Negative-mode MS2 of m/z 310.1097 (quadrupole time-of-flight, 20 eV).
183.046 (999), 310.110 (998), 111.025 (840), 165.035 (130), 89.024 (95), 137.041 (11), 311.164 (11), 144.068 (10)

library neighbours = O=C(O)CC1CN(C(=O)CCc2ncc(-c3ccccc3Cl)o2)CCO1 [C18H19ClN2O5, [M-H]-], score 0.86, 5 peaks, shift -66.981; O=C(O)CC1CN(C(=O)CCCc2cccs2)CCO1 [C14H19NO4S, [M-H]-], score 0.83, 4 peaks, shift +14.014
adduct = [M-H]-
formula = C15H18FNO5
fragments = 165.035 C9H6FO2-, 111.025 C6H4FO-, 89.024 C3H5O3-
name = 2-{4-[2-(3-fluorophenoxy)propanoyl]morpholin-2-yl}acetic acid
smiles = CC(Oc1cccc(F)c1)C(=O)N1CCOC(CC(=O)O)C1
